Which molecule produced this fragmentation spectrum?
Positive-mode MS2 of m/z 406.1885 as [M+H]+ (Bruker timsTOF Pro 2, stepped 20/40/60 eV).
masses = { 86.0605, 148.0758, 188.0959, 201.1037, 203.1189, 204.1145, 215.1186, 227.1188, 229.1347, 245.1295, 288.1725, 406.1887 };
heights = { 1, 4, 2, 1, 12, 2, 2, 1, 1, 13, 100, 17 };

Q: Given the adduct [M+H]+, what is the neutral mass? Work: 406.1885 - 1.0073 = 405.1812 Da.
Elemental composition C22H23N5O3 (+2.8 ppm, RDBE 14), picked from 106 formulas within 10 ppm.
Formulas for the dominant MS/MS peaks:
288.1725 C16H22N3O2+, loss of C6H2N2O
245.1295 C14H17N2O2+, loss of C8H7N3O
203.1189 C12H15N2O+, loss of C10H9N3O2
148.0758 C9H10NO+, loss of C13H14N4O2
Confirmed: COc1cccc(-n2nc(C)c(C3COCCN3C(=O)c3ccc(C#N)[nH]3)c2C)c1 (C22H23N5O3).
